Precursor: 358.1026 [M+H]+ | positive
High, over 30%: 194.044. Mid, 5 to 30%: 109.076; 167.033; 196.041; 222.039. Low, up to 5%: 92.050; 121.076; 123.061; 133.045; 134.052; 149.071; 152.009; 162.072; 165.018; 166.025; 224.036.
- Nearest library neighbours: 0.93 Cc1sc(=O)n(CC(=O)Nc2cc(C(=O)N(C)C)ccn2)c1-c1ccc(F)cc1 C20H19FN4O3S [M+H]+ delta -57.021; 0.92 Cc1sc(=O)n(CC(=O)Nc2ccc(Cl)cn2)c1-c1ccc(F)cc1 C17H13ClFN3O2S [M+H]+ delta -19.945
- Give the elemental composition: C18H16FN3O2S
- What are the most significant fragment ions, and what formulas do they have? 222.039 C11H9FNOS+, 194.044 C10H9FNS+, 149.071 C8H9N2O+, 109.076 C6H9N2+
- Output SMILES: Cc1cccnc1NC(=O)Cn1c(-c2ccc(F)cc2)c(C)sc1=O
- Which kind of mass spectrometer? Bruker timsTOF Pro 2
- CE: 40 eV
- CCS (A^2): 182.2
